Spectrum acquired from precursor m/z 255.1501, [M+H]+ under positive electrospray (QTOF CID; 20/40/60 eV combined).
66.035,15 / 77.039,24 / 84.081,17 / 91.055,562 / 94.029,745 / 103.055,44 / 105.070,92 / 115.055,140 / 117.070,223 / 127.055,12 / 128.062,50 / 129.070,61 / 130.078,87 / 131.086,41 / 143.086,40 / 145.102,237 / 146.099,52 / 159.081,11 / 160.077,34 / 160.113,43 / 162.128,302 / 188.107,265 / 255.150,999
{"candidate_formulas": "C16H18N2O (+3.6 ppm), C6H19FN8S (-3.6 ppm), C6H16F2N8O (+5.2 ppm), C11H24FO3P (-7.4 ppm), C11H18F4N2 (+8.7 ppm); 14 CHNOPSFCl formulas within 10 ppm", "formula": "C16H18N2O", "precursor_ion": "C16H19N2O+", "fragments": "188.107 C12H14NO+; 162.128 C11H16N+; 145.102 C11H13+; 94.029 C5H4NO+; 91.055 C7H7+", "diagnostic_ions": "91.055 = benzyl/tropylium", "smiles": "O=C(c1cc[nH]c1)N1CCC(c2ccccc2)CC1"}
